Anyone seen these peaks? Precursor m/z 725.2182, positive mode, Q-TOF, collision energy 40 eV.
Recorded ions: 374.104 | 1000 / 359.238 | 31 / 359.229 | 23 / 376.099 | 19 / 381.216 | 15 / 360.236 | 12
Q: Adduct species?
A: [2M+Na]+
Q: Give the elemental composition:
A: C17H21NO5S
Q: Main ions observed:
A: 374.104 C17H21NNaO5S+
